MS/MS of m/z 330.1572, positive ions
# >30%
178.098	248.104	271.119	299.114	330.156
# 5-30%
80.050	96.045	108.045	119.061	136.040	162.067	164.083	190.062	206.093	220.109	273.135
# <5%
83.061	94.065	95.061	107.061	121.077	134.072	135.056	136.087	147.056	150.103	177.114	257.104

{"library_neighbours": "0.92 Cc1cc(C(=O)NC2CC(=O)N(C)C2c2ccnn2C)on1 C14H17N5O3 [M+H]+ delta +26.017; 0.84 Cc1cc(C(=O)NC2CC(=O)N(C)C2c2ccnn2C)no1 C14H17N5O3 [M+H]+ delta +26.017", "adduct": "[M+H]+", "formula": "C16H19N5O3", "fragments": "299.114 C15H15N4O3+, 273.135 C14H17N4O2+, 271.119 C14H15N4O2+, 248.104 C12H14N3O3+, 178.098 C9H12N3O+, 162.067 C8H8N3O+, 136.040 C7H6NO2+, 108.045 C6H6NO+", "neutral_losses": "CH5N (methylamine) to 299.114", "groups": "amide, lactam, pyrazole", "smiles": "CN1C(=O)CC(NC(=O)c2cc(C3CC3)no2)C1c1ccnn1C", "instrument": "Bruker timsTOF Pro 2", "collision_energy": "stepped 20/40/60 eV", "ccs": "188.7"}
